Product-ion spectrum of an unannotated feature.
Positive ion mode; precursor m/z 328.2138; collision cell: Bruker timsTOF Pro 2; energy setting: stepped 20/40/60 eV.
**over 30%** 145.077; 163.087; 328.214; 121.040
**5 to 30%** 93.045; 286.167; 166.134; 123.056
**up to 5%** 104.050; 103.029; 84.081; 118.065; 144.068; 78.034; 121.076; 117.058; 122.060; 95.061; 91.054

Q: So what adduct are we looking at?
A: [M+H]+
Q: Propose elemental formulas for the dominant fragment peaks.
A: 286.167 C15H20N5O+, 163.087 C9H11N2O+, 145.077 C9H9N2+, 121.040 C6H5N2O+, 93.045 C5H5N2+
Q: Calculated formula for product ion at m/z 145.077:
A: C9H9N2+
Q: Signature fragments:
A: 84.081 = tetrahydropyridinium (piperidine type)
Q: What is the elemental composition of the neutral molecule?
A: C18H25N5O
Q: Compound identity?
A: 3-[4-(3-methyl-1H-pyrazol-4-yl)piperidine-1-carbonyl]-N-(propan-2-yl)pyridin-2-amine
Q: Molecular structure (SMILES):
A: Cc1n[nH]cc1C1CCN(C(=O)c2cccnc2NC(C)C)CC1
